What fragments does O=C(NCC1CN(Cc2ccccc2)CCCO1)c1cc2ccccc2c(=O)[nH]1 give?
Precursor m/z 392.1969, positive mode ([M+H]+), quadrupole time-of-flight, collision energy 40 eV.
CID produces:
strong [> 30 %]: 91.0547
medium [5–30 %]: 227.0822	204.1391	172.0400	144.0453
weak [≤ 5 %]: 392.1981	317.1292	262.0864	245.0932	213.0667	148.1128	134.0973	112.0762
